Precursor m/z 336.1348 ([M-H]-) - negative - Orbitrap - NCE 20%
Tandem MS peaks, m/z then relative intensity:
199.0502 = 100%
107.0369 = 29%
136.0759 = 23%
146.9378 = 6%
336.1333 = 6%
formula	C19H19N3O3
fragments	199.0502 C11H7N2O2-; 136.0759 C8H10NO-; 107.0369 C6H5NO-
rdbe	12
groups	urea; benzene ring; pyridine; furan
smiles	c1(OCC)ccc(NC(=O)NCc2ccnc(-c3ccco3)c2)cc1
